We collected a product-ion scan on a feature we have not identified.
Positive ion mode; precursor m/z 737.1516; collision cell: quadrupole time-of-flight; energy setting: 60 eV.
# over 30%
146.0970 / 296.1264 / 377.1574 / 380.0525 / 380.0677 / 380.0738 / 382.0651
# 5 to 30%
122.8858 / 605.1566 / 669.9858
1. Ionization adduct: [2M+Na]+
2. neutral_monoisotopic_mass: 357.0802
3. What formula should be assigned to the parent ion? C32H40Cl2N2NaO8S2+
4. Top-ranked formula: C16H20ClNO4S
5. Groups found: carboxylic acid; sulfonamide; benzene ring; pyrrolidine; aryl chloride
6. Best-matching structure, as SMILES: C1C2CCCCC2N(S(=O)(=O)Cc2ccccc2Cl)C1C(=O)O
7. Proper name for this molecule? 1-[(2-chlorophenyl)methanesulfonyl]-octahydro-1H-indole-2-carboxylic acid
